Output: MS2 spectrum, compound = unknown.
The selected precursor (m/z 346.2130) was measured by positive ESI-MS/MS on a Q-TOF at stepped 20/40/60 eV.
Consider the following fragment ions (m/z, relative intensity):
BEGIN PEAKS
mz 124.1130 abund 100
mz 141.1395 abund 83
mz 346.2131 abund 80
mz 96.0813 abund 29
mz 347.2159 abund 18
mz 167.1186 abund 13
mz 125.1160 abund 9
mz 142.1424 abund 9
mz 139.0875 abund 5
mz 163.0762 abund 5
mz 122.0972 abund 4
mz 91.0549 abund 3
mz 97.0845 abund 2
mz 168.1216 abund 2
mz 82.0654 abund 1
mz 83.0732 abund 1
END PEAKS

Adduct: [M+H]+
Formula: C19H27N3O3
Smiles: O=C(NCCc1ccc2c(c1)OCCO2)NC1CCN2CCCCC12
